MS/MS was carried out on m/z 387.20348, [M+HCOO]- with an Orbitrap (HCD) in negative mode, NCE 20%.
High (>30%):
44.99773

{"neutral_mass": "342.2056", "formula": "C19H26N4O2", "precursor_ion": "C20H27N4O4-", "smiles": "COc1cccc2c1CCCC(NC(=O)NCCc1cnn(C)c1)C2"}
